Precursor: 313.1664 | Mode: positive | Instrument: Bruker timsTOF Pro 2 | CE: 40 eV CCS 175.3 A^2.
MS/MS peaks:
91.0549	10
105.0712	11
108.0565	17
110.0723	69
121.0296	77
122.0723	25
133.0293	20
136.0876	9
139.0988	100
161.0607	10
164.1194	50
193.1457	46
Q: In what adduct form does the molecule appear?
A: [M+H]+
Q: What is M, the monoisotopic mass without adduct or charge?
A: 312.1586
Q: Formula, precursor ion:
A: C17H21N4O2+
Q: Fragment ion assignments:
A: 139.0988 C6H11N4+; 133.0293 C8H5O2+; 122.0723 C6H8N3+; 121.0296 C7H5O2+; 110.0723 C5H8N3+
Q: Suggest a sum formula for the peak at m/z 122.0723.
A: C6H8N3+
Q: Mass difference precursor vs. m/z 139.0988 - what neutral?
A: C11H10O2
Q: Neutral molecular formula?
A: C17H20N4O2
Q: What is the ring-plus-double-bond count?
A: 10
Q: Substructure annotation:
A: amide; benzene ring
Q: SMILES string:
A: O=C(NCc1nncn1C1CC1)c1ccccc1OCC1CC1
